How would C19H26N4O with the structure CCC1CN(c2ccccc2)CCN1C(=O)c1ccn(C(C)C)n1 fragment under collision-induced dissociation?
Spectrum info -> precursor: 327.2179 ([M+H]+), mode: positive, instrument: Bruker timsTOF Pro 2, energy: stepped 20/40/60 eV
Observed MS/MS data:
Weak, below 5% | 136.0873 [C7H10N3+],189.1390 [C12H17N2+],208.1447 [C11H18N3O+]
Medium, 5-30% | 94.0402 [C4H4N3+],180.1136 [C9H14N3O+],256.1450 [C15H18N3O+]
Strong, above 30% of base peak | 95.0243 [C4H3N2O+],137.0714 [C7H9N2O+],327.2189 [C19H27N4O+]
